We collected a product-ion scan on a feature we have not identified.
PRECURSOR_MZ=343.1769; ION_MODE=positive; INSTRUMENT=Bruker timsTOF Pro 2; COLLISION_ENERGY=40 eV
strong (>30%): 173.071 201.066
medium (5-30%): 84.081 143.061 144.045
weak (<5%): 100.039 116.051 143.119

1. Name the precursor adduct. [M+H]+
2. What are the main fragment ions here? 201.066 C11H9N2O2+, 173.071 C10H9N2O+, 143.061 C9H7N2+
3. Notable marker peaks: 84.081 = tetrahydropyridinium (piperidine type)
4. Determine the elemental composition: C18H22N4O3
5. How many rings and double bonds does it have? 10
6. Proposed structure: Cc1cccc2c(=O)n(CC(=O)N3CCCCC3CC(N)=O)cnc12
